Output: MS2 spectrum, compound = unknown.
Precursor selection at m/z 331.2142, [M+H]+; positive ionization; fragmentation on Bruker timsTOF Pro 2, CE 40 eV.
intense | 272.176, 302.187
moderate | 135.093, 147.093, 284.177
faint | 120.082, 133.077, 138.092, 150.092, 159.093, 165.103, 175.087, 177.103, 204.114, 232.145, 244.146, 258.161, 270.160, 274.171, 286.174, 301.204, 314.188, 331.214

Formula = C18H26N4O2
Groups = amide; secondary amine; imidazole
Name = N-[(cyclopent-3-en-1-yl)methyl]-2-{1,5,6,7-tetrahydrospiro[imidazo[4,5-c]pyridine-4,4'-oxan]-1-yl}acetamide
Smiles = O=C(Cn1cnc2c1CCNC21CCOCC1)NCC1CC=CC1
